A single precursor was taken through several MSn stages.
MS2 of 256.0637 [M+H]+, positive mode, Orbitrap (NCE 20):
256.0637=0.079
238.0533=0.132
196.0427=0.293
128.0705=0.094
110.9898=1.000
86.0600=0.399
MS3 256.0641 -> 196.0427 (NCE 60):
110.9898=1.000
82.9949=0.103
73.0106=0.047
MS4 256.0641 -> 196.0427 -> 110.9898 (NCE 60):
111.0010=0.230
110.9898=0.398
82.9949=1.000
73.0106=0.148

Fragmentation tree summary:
C11H14NO4S+ -(C2H4O2)-> C9H10NO2S+ -(C4H7NO)-> C5H3OS+
- Suggest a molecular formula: C11H13NO4S
- Deduced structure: O=C(O)CC1COCCN1C(=O)c1ccsc1
